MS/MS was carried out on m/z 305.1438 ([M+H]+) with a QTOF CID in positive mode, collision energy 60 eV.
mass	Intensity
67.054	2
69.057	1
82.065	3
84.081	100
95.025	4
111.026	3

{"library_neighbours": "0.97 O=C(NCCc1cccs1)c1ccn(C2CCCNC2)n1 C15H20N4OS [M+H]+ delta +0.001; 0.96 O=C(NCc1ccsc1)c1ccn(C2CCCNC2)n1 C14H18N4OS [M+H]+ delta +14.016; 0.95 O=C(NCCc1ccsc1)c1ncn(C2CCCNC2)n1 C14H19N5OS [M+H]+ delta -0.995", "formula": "C15H20N4OS", "fragments": "95.025 C4H3N2O+, 84.081 C5H10N+", "smiles": "O=C(NCCc1ccsc1)c1ccn(C2CCCNC2)n1"}
